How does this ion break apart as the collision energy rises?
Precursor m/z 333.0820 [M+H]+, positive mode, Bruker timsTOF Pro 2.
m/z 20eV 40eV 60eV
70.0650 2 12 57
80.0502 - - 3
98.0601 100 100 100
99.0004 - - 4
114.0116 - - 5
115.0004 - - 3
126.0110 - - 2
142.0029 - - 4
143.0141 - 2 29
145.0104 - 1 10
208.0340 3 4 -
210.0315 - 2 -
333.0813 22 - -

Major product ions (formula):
98.0601 C5H8NO+, 70.0650 C4H8N+
What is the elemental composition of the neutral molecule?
C14H15ClF2N2O3
Assigned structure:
O=C1CCCC(C(=O)Nc2ccc(Cl)cc2OCC(F)F)N1
